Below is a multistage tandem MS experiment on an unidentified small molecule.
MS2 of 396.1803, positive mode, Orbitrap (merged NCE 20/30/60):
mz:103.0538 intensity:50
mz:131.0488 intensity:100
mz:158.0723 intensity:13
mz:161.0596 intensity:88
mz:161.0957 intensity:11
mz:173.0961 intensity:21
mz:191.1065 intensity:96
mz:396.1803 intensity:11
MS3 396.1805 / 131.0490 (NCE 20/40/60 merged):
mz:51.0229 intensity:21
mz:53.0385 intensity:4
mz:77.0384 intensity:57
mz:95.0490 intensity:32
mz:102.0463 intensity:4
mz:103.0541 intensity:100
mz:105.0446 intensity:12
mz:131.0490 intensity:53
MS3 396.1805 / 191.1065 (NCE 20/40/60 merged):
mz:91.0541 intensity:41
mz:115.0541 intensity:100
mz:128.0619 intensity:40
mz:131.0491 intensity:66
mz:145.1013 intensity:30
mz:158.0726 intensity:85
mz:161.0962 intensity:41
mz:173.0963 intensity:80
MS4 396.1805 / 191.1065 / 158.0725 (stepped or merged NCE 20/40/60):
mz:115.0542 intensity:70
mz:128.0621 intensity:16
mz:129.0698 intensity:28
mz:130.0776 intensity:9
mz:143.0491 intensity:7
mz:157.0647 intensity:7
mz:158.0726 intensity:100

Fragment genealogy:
C23H26NO5+, minus C14H19NO4 gives C9H7O+
C23H26NO5+, minus C11H11NO3 gives C12H15O2+, minus CH5O gives C11H10O+
Adduct	[M+H-H2O]+
Formula	C23H27NO6
Smiles	COc1ccccc1C1(C(=O)NCCC(O)c2ccc3c(c2)OCO3)CCOCC1
